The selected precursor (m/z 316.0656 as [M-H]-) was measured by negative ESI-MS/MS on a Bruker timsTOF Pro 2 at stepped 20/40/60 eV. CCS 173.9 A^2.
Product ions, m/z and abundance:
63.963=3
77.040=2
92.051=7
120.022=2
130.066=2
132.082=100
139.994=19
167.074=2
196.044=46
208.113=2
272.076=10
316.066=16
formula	C16H15NO4S
smiles	C=CCN(c1ccccc1)S(=O)(=O)c1cccc(C(=O)O)c1
name	3-[phenyl(prop-2-en-1-yl)sulfamoyl]benzoic acid
